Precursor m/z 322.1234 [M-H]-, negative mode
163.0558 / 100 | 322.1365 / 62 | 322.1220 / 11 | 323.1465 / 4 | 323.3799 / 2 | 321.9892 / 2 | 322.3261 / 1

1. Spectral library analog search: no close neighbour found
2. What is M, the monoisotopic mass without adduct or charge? 323.1304
3. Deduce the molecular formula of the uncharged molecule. C15H21N3O3S
4. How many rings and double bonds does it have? 7
5. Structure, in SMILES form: O=S(N)(=O)C1CCCN(C(=O)NCC(=C)c2ccccc2)C1
6. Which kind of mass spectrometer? Bruker timsTOF Pro 2
7. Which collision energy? 20 eV
8. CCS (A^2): 189.9
